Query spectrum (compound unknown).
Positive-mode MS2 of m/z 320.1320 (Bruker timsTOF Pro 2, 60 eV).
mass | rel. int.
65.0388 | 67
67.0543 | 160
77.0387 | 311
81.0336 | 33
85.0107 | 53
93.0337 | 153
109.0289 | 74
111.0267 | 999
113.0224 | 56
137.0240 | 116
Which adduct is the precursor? [M+H]+. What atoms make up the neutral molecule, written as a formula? C17H21NO3S. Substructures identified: amide; benzene ring; thiophene. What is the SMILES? C(C)(NC(=O)c1ccc(OCC)c(OCC)c1)c1cccs1.
